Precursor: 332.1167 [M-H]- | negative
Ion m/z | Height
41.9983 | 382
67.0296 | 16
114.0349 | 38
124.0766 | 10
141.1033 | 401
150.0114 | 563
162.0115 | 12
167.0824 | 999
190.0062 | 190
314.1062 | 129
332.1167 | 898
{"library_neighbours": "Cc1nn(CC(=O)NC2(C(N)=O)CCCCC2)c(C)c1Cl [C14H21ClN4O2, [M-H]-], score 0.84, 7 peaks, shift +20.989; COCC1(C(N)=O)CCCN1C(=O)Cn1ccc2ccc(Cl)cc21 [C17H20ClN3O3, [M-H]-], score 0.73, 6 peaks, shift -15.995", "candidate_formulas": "C15H16FN5O3 (+0.8 ppm), C17H20ClN3O2 (-1.3 ppm), C14H23NO6S (-1.9 ppm), C10H19F4N5OS (-2.0 ppm); 27 CHNOPSFCl formulas within 5 ppm", "formula": "C17H20ClN3O2", "neutral_losses": "H2O (water) to 314.1062", "smiles": "O=C(N)C1(NC(=O)Cn2ccc3ccc(Cl)cc32)CCCCC1", "instrument": "Orbitrap ID-X, MSn scans merged into one pseudo-MS2", "collision_energy": "merged NCE 20/40/45/60"}
